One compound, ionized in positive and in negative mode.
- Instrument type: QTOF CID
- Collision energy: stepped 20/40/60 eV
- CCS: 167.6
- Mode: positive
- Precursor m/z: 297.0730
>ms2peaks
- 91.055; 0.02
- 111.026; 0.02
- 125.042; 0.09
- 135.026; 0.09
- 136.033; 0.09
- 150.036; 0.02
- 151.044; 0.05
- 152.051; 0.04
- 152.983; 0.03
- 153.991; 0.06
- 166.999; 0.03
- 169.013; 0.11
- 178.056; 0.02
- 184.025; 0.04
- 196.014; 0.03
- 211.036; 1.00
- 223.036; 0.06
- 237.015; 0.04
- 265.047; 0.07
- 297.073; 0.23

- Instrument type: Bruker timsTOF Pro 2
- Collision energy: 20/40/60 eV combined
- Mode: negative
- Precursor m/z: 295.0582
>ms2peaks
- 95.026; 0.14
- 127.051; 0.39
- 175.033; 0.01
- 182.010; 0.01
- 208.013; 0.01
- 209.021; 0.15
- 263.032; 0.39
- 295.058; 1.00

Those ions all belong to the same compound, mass 296.0657 from 297.0730 as [M+H]+, 296.0655 from 295.0582 as [M-H]-.
Formula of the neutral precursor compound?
C13H16N2O2S2
Determine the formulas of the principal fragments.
from the [M+H]+ precursor, 265.047 C12H13N2OS2+, 237.015 C10H9N2OS2+, 223.036 C10H11N2S2+, 211.036 C9H11N2S2+, 196.014 C8H8N2S2+
What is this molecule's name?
3-methoxy-N-[5-methyl-4-(5-methylthiophen-2-yl)-1,3-thiazol-2-yl]propanamide
Molecular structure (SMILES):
COCCC(=O)Nc1nc(-c2ccc(C)s2)c(C)s1
